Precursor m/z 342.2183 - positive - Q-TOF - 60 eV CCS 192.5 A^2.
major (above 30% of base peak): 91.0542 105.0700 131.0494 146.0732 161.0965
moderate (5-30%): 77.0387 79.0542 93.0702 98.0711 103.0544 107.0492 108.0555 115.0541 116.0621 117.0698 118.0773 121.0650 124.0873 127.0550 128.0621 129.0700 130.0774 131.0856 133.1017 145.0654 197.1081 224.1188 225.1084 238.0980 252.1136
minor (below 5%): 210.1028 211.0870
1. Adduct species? [M+H]+
2. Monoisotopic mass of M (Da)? 341.2103
3. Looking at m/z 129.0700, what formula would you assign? C10H9+
4. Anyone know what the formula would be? C20H27N3O2
5. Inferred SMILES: CCC(C)n1nc(NC(=O)C2(c3ccc(C)c(OC)c3)CC2)cc1C
